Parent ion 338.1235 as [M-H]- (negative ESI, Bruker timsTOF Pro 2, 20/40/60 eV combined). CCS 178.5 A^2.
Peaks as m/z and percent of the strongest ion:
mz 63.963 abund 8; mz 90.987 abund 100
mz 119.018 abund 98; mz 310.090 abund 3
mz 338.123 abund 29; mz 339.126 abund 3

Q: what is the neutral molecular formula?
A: C17H22FNO3S
Q: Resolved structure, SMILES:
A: O=C(NCC1(c2ccc(F)cc2)CCCC1)C1CCCS1(=O)=O
Q: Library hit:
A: N-{[1-(4-fluorophenyl)cyclopentyl]methyl}-1,1-dioxo-1lambda6-thiolane-2-carboxamide
